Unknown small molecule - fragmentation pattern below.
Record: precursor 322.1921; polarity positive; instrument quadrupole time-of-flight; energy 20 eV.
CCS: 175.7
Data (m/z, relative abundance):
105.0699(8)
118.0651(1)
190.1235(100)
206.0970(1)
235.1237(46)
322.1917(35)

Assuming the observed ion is [M+H]+, M is 322.1921 - 1.0073 = 321.1848 Da.
Elemental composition C20H23N3O (+2.2 ppm, RDBE 11), picked from 17 formulas within 10 ppm.
Fragment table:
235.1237 C16H15N2+, loss of morpholine (C4H9NO)
190.1235 C12H16NO+, loss of C8H8N2
105.0699 C8H9+, loss of C12H15N3O
So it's N#Cc1cccc(CNCc2ccccc2CN2CCOCC2)c1, which fits C20H23N3O.
